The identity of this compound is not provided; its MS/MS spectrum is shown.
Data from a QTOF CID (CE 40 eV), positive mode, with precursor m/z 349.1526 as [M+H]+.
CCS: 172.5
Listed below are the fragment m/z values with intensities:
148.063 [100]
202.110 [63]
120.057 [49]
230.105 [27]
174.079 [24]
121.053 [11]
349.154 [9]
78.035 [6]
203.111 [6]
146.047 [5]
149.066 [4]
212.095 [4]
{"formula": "C17H16N8O", "smiles": "c12ccc(N3CCC(c4nc(-c5ccccn5)no4)CC3)nn1cnn2"}
